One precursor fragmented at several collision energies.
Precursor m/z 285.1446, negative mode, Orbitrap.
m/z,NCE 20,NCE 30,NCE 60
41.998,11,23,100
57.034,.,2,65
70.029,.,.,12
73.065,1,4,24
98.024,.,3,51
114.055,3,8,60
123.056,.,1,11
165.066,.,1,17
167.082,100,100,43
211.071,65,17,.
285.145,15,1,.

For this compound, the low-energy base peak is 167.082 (C8H11N2O2-) and the high-energy base peak is 41.998 (CNO-).
Which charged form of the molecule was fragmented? [M-H]-
Which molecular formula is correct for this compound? C13H22N2O5
Output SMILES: CC(NC(=O)OC(C)(C)C)C(=O)N1CCCC1C(=O)O
What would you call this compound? Boc-ala-pro-oh
